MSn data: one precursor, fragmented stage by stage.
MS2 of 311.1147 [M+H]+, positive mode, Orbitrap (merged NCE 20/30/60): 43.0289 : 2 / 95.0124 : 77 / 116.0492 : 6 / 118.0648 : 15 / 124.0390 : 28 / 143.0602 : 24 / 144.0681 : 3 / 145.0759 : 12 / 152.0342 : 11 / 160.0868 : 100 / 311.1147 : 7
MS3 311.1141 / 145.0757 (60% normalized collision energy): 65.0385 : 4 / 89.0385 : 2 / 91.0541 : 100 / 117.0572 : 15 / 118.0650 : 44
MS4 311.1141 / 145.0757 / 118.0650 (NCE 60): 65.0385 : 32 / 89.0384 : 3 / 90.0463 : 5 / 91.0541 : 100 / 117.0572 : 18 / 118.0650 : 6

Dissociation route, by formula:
C16H15N4O3+, minus C7H6N2O3 gives C9H9N2+, minus CHN gives C8H8N+
formula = C16H14N4O3
smiles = O=C(CNC(=O)c1ccco1)NN=Cc1c[nH]c2ccccc12
